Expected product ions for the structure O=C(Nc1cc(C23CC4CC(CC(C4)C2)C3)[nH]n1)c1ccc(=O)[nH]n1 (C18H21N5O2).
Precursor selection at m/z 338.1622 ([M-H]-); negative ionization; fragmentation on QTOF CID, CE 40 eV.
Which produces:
intense [30-100%]:
242.1298 [C14H16N3O-]	338.1620 [C18H20N5O2-]
moderate [5-30%]:
95.0245 [C4H3N2O-]	268.1447	310.1558
